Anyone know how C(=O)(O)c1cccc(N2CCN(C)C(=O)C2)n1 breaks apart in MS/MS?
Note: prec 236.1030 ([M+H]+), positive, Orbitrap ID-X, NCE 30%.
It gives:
m/z 236.1029 / 4 C11H14N3O3+ | 208.1080 / 4 C10H14N3O2+ | 190.0974 / 16 C10H12N3O+ | 179.0815 / 5 C9H11N2O2+ | 165.0658 / 9 C8H9N2O2+ | 162.1024 / 100 C9H12N3+
